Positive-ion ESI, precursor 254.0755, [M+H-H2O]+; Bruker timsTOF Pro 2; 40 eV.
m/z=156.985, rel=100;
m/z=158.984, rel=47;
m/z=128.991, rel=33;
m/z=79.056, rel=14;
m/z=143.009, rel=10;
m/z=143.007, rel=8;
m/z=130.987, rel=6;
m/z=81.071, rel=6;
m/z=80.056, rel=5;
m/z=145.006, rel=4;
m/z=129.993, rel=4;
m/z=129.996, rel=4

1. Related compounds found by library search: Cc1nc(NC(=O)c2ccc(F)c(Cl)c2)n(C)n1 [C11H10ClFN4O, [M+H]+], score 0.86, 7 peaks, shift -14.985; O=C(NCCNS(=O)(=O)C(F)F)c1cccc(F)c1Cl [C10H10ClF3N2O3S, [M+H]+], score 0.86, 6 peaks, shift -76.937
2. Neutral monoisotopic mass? 271.0775
3. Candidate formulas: C13H18ClNOS (-3.6 ppm), C13H15ClFNO2 (+4.6 ppm), C9H19FNO3PS (-7.2 ppm); 27 CHNOPSFCl formulas within 10 ppm
4. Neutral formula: C13H15ClFNO2
5. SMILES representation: O=C(NCCC1CCCO1)c1cc(Cl)ccc1F
